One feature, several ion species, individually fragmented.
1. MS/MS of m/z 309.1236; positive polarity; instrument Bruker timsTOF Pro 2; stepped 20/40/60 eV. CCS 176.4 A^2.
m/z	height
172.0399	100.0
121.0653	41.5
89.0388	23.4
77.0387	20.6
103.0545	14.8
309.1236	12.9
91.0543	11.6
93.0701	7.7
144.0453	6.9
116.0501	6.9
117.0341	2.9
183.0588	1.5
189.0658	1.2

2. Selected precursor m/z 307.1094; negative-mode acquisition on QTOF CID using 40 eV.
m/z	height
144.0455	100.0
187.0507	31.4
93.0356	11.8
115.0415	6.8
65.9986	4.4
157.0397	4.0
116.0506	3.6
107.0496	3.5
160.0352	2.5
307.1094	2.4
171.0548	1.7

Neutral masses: 308.1163 from 309.1236 as [M+H]+; 308.1167 from 307.1094 as [M-H]-.
1. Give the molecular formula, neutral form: C18H16N2O3
2. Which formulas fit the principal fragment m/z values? from the [M-H]- precursor, 187.0507 C10H7N2O2-, 157.0397 C9H5N2O-, 144.0455 C9H6NO-, 93.0356 C6H5O-, 65.9986 C3NO-
3. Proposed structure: c1(-c2ccc(C(=O)NCCc3ccc(O)cc3)cc2)cnco1
